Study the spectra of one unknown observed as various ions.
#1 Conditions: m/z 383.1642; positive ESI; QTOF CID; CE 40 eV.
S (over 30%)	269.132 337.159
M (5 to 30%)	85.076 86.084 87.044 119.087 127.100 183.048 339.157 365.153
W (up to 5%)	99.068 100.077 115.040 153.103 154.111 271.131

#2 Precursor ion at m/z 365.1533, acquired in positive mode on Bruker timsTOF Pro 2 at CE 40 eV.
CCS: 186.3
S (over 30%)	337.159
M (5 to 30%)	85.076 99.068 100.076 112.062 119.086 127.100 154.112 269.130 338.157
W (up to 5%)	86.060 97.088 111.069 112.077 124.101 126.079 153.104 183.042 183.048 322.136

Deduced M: 382.1569 from 383.1642 as [M+H]+; 382.1566 from 365.1533 as [M+H-H2O]+.
Question: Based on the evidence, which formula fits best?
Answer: C18H26N2O5S
Question: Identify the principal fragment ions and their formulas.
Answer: from the [M+H-H2O]+ precursor, 337.159 C17H25N2O3S+, 154.112 C8H14N2O+, 100.076 C5H10NO+, 99.068 C5H9NO+, 85.076 C4H9N2+
Question: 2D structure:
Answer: CC(C)c1ccc(S(=O)(=O)N2CCN(C(=O)CCCC(=O)O)CC2)cc1
